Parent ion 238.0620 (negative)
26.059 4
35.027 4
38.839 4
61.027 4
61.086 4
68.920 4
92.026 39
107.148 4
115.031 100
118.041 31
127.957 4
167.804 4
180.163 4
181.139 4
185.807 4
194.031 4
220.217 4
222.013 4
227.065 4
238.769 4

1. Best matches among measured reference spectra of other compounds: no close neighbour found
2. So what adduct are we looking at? [M-H]-
3. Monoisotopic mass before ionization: 239.0695
4. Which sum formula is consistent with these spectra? C13H9N3O2
5. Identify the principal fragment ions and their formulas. 118.041 C6H4N3-; 115.031 C7H3N2-
6. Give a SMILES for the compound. Oc1cccc(-c2nc(-c3ccncc3)no2)c1
7. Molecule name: 3-[3-(pyridin-4-yl)-1,2,4-oxadiazol-5-yl]phenol
8. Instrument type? Bruker timsTOF Pro 2
9. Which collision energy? 60 eV
10. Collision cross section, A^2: 163.8
